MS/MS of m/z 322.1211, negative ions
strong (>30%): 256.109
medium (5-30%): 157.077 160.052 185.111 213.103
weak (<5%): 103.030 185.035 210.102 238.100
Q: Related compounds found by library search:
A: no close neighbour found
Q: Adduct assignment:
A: [M+HCOO]-
Q: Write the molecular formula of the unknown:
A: C14H16FN3O2
Q: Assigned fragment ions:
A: 256.109 C14H14N3O2-; 238.100 C11H13FN3O2-; 213.103 C13H13N2O-; 210.102 C13H12N3-; 103.030 C6H3N2-
Q: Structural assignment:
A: NC(=O)C1C2CCCC2CN1C(=O)c1ccncc1F
Q: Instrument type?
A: Bruker timsTOF Pro 2
Q: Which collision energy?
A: 20/40/60 eV combined
Q: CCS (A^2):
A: 167.6
